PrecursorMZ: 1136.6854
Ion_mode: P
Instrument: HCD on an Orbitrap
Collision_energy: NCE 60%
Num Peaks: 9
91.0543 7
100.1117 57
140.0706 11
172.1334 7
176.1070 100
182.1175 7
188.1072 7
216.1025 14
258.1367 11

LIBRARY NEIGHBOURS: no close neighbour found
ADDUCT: [M+NH4]+
FORMULA: C60H90N6O14
CLASS: Depsipeptides
NAME: Emodepside
SMILES: CC(C)CC1C(=O)OC(Cc2ccc(N3CCOCC3)cc2)C(=O)N(C)C(CC(C)C)C(=O)OC(C)C(=O)N(C)C(CC(C)C)C(=O)OC(Cc2ccc(N3CCOCC3)cc2)C(=O)N(C)C(CC(C)C)C(=O)OC(C)C(=O)N1C
